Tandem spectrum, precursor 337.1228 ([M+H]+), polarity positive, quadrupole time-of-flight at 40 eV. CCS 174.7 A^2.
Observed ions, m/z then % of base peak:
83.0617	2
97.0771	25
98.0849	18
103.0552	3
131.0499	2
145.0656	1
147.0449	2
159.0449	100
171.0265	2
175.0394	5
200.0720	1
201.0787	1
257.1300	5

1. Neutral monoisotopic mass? 336.1144
2. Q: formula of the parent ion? C16H21N2O4S+
3. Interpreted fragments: 257.1300 C15H17N2O2+, 159.0449 C10H7O2+, 103.0552 C8H7+, 98.0849 C5H10N2+, 97.0771 C5H9N2+
4. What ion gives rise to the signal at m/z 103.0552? C8H7+
5. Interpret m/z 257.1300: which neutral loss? CH4O2S
6. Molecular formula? C16H20N2O4S
7. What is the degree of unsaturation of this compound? 8
8. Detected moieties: amide, sulfone, secondary amine, benzene ring, piperazine, furan
9. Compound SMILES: CC1CNCCN1C(=O)c1oc2ccccc2c1CS(C)(=O)=O
